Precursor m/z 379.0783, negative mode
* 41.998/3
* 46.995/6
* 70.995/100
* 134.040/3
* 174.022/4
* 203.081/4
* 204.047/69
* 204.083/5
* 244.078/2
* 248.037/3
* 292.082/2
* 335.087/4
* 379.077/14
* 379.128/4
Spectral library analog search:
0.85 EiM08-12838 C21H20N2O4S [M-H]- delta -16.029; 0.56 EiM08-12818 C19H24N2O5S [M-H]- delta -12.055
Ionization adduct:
[M-H]-
What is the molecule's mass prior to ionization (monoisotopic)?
380.0864
MolecularFormula:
C17H20N2O4S2
What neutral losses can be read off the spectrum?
CO2 (carbon dioxide) to 335.087
Which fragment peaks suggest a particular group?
41.998 = cyanate
Structure, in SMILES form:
COc1cccc(-c2nc(C)c(C(=O)NC(CCSC)C(=O)O)s2)c1
Instrument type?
Orbitrap ID-X
Which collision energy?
merged NCE 20/30/60
